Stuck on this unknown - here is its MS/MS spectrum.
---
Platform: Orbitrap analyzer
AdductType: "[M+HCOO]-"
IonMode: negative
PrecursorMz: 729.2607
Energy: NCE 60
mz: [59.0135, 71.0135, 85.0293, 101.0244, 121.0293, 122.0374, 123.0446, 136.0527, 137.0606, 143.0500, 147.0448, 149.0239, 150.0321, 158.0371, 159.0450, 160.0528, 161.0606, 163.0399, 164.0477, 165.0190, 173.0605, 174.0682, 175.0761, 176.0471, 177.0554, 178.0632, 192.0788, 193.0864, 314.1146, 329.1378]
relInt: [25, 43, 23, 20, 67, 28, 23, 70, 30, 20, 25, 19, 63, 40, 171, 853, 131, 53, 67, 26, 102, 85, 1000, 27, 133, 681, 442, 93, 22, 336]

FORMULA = C32H44O16
NP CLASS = Shikimates and Phenylpropanoids > Lignans > Furanoid lignans
NAME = Clemastanin B
SMILES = c1cc(OC2OC(CO)C(O)C(O)C2O)c(OC)cc1CC1COC(c2ccc(OC3OC(CO)C(O)C(O)C3O)c(OC)c2)C1CO
REPORTED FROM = Sedum sarmentosum
